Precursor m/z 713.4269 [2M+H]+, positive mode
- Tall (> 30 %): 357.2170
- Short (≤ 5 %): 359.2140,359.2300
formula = C21H28N2O3
precursor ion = C42H57N4O6+
rdbe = 9
instrument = Bruker timsTOF Pro 2
collision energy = 20 eV
ccs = 272.8
